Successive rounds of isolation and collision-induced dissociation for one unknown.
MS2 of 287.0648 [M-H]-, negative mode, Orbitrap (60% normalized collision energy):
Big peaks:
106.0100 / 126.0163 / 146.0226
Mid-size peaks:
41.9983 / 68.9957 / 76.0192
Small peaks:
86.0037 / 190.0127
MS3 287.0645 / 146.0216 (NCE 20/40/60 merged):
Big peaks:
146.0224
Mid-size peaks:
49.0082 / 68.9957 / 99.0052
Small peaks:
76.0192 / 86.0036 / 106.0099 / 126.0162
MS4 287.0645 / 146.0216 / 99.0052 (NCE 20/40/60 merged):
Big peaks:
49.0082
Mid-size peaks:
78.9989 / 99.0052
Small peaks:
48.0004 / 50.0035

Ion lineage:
C12H10F3N2O3-, minus C6H7NO3 gives C6H3F3N-, minus CH2FN gives C5HF2-
formula	C12H11F3N2O3
smiles	O=C(O)C1CCN(C(=O)c2ccc(C(F)(F)F)cn2)C1
